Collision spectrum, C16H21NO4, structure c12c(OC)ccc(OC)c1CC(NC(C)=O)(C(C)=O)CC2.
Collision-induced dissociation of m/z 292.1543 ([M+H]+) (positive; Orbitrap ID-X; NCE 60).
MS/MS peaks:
high, > 30 %:
43.018	174.068	176.084	189.092
mid, 5–30 %:
60.044	121.065	158.073	159.045	159.081	160.089	161.060	191.108
